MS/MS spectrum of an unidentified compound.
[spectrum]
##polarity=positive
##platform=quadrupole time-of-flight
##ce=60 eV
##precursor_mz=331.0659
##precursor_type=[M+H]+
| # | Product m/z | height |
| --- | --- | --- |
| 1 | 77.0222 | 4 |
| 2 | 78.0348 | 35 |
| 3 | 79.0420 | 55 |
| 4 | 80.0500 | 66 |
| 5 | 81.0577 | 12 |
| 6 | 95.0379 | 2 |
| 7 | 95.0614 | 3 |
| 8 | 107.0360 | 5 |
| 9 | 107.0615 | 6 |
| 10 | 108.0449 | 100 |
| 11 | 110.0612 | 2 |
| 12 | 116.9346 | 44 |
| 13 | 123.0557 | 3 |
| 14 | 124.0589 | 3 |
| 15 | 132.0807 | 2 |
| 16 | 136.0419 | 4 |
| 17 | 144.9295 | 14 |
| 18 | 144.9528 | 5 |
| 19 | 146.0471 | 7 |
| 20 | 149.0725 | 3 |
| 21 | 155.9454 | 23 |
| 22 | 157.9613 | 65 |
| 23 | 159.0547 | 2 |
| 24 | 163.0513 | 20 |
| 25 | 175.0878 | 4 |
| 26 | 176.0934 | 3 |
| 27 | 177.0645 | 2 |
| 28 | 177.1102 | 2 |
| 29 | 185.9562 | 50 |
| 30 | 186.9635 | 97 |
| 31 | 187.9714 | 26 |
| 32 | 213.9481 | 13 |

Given [M+H]+, one obtains M = 331.0659 - 1.0073 = 330.0586 Da.
Elemental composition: C13H19BrN2O3, +2.2 ppm, RDBE 5.
My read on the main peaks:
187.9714 C6H7BrNO+, loss of C7H13NO2
186.9635 C6H6BrNO+, loss of C7H14NO2
185.9562 C6H5BrNO+, loss of C7H15NO2
157.9613 C5H5BrN+, loss of C8H15NO3
155.9454 C5H3BrN+, loss of C8H17NO3
108.0449 C6H6NO+, loss of C7H14BrNO2
80.0500 C5H6N+, loss of C8H14BrNO3
79.0420 C5H5N+, loss of C8H15BrNO3
78.0348 C5H4N+, loss of C8H16BrNO3
Our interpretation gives 5-bromo-N-(2-methoxy-3-methylbutyl)-1-methyl-2-oxo-1,2-dihydropyridine-4-carboxamide (C13H19BrN2O3): COC(CNC(=O)c1cc(=O)n(C)cc1Br)C(C)C
